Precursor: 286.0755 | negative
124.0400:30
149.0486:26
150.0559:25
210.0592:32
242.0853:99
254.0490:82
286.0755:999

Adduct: [M-H]-
Candidate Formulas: C12H17NO5S (+0.1 ppm), C7H16Cl2FN7 (-0.2 ppm), C7H18ClN5O3S (+3.1 ppm), C13H18FNOS2 (+4.8 ppm); 17 CHNOPSFCl formulas within 5 ppm
Formula: C12H17NO5S
Instrument: Orbitrap ID-X
Collision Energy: 20% (normalized)
